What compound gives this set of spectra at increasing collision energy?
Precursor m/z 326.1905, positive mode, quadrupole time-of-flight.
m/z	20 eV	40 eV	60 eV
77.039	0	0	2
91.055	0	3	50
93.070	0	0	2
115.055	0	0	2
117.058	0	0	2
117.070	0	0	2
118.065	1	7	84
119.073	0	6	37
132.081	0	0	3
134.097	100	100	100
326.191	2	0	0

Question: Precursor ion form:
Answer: [M+H]+
Question: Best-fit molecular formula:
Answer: C16H27N3O2S
Question: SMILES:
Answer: CN(C)c1ccccc1CN1CCCCC1CNS(C)(=O)=O
